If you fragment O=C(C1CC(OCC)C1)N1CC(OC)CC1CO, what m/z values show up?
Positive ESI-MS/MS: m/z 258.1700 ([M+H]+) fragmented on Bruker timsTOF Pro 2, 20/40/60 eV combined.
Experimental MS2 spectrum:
strong (30-100%): m/z 82.065 [C5H8N+] / 114.092 [C6H12NO+] / 132.102 [C6H14NO2+] / 142.087 [C7H12NO2+] / 212.129 [C11H18NO3+] / 258.170 [C13H24NO4+]
medium (5-30%): m/z 80.049 [C5H6N+] / 81.033 [C5H5O+] / 82.028 [C4H4NO+] / 98.060 [C5H8NO+] / 99.044 [C5H7O2+] / 100.039 [C4H6NO2+] / 100.076 [C5H10NO+] / 114.055 [C5H8NO2+] / 158.082 [C7H12NO3+] / 184.134 [C10H18NO2+]
weak (0-5%): m/z 67.042 [C4H5N+] / 83.049 [C5H7O+] / 126.056 [C6H8NO2+] / 154.087 [C8H12NO2+]
CCS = 156.6
